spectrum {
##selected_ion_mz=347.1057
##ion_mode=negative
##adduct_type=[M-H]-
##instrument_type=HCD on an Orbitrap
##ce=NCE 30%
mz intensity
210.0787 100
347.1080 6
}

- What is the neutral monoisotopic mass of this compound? 348.1135
- Composition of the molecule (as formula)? C18H13FN6O
- Note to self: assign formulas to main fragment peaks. 210.0787 C11H8N5-
- What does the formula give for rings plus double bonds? 15
- Candidate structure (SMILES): Cc1c(C(=O)Nc2ccc(F)cc2)cnc2nc(-c3cccnc3)nn12
